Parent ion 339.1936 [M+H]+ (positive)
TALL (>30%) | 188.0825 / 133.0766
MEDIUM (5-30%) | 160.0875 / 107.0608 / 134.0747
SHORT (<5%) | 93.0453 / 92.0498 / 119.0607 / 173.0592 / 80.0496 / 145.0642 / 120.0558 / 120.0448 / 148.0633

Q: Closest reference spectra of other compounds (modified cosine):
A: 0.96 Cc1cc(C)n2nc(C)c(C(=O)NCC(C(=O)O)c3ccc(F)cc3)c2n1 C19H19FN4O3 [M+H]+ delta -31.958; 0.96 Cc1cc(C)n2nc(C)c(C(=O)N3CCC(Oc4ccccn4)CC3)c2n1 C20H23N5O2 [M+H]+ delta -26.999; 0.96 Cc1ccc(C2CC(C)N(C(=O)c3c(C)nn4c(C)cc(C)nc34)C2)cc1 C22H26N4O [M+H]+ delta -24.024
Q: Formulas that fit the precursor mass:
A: C18H22N6O (+2.4 ppm), C14H27FN2O6 (+3.0 ppm), C14H30N2O5S (-3.6 ppm), C20H28F2S (-4.9 ppm), C17H32ClFOS (+5.0 ppm); 35 CHNOPSFCl formulas within 10 ppm
Q: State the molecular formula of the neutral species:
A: C18H22N6O
Q: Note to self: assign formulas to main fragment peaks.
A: 188.0825 C10H10N3O+, 160.0875 C9H10N3+, 133.0766 C8H9N2+, 107.0608 C6H7N2+, 93.0453 C5H5N2+
Q: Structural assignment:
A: Cc1cc(C)n2nc(C)c(C(=O)N3CCCC(c4ccn[nH]4)C3)c2n1
Q: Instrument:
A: Bruker timsTOF Pro 2
Q: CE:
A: 60 eV
Q: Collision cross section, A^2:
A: 180.8
